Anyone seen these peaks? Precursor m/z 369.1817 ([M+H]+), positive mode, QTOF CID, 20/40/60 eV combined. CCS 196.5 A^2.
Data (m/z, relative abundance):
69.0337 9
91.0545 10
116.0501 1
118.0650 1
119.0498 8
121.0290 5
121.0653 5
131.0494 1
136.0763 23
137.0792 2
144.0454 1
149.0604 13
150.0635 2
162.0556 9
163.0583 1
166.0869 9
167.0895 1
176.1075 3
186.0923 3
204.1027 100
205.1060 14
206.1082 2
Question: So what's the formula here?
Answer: C21H24N2O4
Question: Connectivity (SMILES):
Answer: CCOc1ccccc1C(=O)NC(C)c1ccc2c(c1)OC(CC)C(=O)N2
